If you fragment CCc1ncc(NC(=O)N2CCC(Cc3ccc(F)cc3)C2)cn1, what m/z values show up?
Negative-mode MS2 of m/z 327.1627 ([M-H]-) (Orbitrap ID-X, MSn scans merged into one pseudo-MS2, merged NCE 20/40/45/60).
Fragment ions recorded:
41.9984,26% "CNO-"; 50.0035,2% "C3N-"; 65.9984,4% "C3NO-"; 67.0300,4% "C3H3N2-"; 77.0145,3% "C4HN2-"; 105.0333,2% "C5H3N3-"; 107.0490,8% "C5H5N3-"; 122.0723,19% "C6H8N3-"; 132.0204,12% "C6H2N3O-"; 133.0282,12% "C6H3N3O-";
146.0360,13% "C7H4N3O-"; 148.0515,100% "C7H6N3O-"; 150.0672,8% "C7H8N3O-"; 327.1627,69% "C18H20FN4O-"
